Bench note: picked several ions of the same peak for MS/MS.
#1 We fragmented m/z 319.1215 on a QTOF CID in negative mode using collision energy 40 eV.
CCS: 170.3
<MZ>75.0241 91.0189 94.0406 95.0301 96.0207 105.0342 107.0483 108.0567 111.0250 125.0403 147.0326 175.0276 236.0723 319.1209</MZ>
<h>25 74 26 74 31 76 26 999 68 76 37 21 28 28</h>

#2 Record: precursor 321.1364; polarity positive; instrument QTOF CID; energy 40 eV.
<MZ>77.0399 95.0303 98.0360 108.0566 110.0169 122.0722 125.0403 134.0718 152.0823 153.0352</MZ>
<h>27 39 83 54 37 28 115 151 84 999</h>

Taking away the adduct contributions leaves 320.1288 from 319.1215 as [M-H]-; 320.1291 from 321.1364 as [M+H]+.
formula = C15H17FN4O3
fragments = from the [M+H]+ precursor, 153.0352 C8H6FO2+; 152.0823 C7H10N3O+; 134.0718 C7H8N3+; 125.0403 C7H6FO+; 95.0303 C6H4F+
smiles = COc1cccc(C(=O)NCC2CCC(c3ncn[nH]3)O2)c1F
